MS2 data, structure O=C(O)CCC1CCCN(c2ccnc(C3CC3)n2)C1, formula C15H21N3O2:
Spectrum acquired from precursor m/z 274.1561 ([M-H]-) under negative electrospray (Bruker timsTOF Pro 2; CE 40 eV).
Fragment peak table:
Ion m/z:
91.030 92.050 119.062 134.073 148.087 202.134 228.152 230.166 274.155
Int.:
39 2 42 100 3 17 9 20 10
label:
[C5H3N2-] [C6H6N-] [C7H7N2-] [C7H8N3-] [C8H10N3-] [C12H16N3-] [C14H18N3-] [C14H20N3-] [C15H20N3O2-]
CCS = 174.5
